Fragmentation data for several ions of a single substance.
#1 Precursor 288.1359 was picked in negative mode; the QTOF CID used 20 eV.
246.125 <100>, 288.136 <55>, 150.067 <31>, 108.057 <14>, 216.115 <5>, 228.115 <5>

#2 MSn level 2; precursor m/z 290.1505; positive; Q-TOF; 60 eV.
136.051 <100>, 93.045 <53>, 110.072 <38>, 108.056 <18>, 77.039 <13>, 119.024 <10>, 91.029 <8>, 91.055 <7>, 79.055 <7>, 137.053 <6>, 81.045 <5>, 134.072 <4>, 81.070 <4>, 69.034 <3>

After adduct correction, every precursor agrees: 289.1432 from 288.1359 as [M-H]-, 289.1432 from 290.1505 as [M+H]+.
1. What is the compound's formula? C15H19N3O3
2. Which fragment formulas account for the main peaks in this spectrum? from the [M+H]+ precursor, 136.051 C6H6N3O+, 110.072 C5H8N3+, 108.056 C5H6N3+, 93.045 C5H5N2+, 77.039 C6H5+
3. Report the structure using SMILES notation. CC(=O)Nc1cccnc1NC(=O)C1CCOC1C1CC1
